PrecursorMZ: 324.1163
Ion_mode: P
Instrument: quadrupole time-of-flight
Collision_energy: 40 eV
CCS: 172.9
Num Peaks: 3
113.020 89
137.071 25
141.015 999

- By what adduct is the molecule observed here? [M+H]+
- Exact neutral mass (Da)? 323.1081
- Formulas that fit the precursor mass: C15H15F2N3O3 (+2.7 ppm), C11H14FN9S (+4.1 ppm), C8H20F3N5OS2 (+8.9 ppm); 55 CHNOPSFCl formulas within 10 ppm
- Based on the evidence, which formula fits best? C15H15F2N3O3
- Compound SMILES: O=C(NCc1nnc(C2CCCOC2)o1)c1cccc(F)c1F
